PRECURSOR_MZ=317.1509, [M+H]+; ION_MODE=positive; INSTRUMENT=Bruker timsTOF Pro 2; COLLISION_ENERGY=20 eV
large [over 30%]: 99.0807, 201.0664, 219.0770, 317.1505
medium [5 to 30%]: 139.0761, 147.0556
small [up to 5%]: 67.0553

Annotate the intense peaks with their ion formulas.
219.0770 C11H11N2O3+; 201.0664 C11H9N2O2+; 147.0556 C8H7N2O+; 139.0761 C8H11O2+; 99.0807 C6H11O+
Interpret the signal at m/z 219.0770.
C11H11N2O3+
The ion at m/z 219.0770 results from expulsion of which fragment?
C6H10O
Elemental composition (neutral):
C17H20N2O4
Key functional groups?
ester; methoxy; benzene ring; pyrimidine
Structure, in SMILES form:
COC1CCCC1OC(=O)CCn1cnc2ccccc2c1=O
